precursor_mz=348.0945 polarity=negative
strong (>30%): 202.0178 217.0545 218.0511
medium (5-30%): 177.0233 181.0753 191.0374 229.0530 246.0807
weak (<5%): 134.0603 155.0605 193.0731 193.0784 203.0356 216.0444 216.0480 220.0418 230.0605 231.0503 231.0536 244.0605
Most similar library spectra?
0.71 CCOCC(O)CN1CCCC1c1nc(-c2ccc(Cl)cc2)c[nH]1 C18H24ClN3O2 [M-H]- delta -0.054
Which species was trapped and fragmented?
[M-H]-
Mass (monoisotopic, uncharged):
349.1016
Formulas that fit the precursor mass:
C17H20ClN3OS (+0.6 ppm), C8H21Cl2N7O4 (-4.1 ppm), C13H18F2N3O4P (+4.2 ppm), C10H17ClFN9S (+5.0 ppm), C16H17FN3O3P (+7.5 ppm); 86 CHNOPSFCl formulas within 10 ppm
Which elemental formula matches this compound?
C17H20ClN3OS
Formula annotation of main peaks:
246.0807 C13H13ClN3-, 229.0530 C13H10ClN2-, 217.0545 C12H10ClN2-, 202.0178 C10H5ClN3-, 177.0233 C9H6ClN2-
Identify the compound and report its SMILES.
CSC(C)C(=O)N1CCCC1c1nc(-c2ccc(Cl)cc2)c[nH]1
Instrument:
Bruker timsTOF Pro 2
Collision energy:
60 eV
Collision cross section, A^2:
184.2
